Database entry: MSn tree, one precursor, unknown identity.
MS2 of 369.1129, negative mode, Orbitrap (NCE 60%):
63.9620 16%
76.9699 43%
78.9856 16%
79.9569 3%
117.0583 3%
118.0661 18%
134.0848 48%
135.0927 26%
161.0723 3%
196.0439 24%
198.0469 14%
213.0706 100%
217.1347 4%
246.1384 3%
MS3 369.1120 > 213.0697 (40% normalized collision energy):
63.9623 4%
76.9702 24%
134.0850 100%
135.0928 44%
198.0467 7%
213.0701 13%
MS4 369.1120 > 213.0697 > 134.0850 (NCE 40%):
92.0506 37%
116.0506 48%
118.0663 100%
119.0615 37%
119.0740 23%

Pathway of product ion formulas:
C16H21N2O6S- -(C7H8O4)-> C9H13N2O2S- -(CH3O2S)-> C8H10N2-
adduct: [M-H]-
formula: C16H22N2O6S
smiles: CC(NC(=O)C1(C(=O)O)CCOCC1)c1cccc(NS(C)(=O)=O)c1
name: 4-{[1-(3-methanesulfonamidophenyl)ethyl]carbamoyl}oxane-4-carboxylic acid
